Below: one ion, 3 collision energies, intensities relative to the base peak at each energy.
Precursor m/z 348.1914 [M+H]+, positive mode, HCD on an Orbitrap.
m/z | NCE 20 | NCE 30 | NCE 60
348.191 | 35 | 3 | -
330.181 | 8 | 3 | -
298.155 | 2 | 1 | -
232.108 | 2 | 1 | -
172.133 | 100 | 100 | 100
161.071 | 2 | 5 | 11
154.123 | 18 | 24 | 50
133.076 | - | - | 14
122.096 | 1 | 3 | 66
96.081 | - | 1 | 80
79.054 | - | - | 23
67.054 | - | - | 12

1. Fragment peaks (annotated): 172.133 C9H18NO2+, 161.071 C9H9N2O+, 154.123 C9H16NO+, 133.076 C8H9N2+, 122.096 C8H12N+, 96.081 C6H10N+, 79.054 C6H7+, 67.054 C5H7+
2. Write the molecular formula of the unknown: C18H25N3O4
3. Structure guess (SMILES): COCC1(O)CCN(C(C)C(=O)N2CC(=O)Nc3ccccc32)CC1
